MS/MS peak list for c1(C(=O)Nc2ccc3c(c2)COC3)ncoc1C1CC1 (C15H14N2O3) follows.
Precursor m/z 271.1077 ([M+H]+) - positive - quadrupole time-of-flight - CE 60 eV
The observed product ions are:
69.0345; 100% / 77.0404; 15% C6H5+ / 78.0345; 27% C5H4N+ / 80.0504; 86% C5H6N+ / 81.0345; 8% / 91.0552; 14% C7H7+ / 94.0290; 7% C5H4NO+ / 106.0657; 6% C7H8N+ / 108.0448; 43% C6H6NO+ / 128.0496; 7% C9H6N+ / 130.0659; 9% C9H8N+ / 136.0393; 6% C7H6NO2+
Collision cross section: 164.8
